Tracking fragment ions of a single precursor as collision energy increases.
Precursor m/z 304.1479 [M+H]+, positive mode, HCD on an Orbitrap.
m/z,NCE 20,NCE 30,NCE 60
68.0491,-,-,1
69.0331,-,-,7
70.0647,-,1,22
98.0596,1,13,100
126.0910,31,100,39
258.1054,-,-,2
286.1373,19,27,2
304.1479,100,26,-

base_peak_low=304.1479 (C16H22N3OS+); base_peak_high=98.0596 (C5H8NO+)
fragments	286.1373 C16H20N3S+, 126.0910 C7H12NO+, 98.0596 C5H8NO+, 70.0647 C4H8N+
formula	C16H21N3OS
smiles	c1(CC)cccc2sc(NCCCN3CCCC3=O)nc12
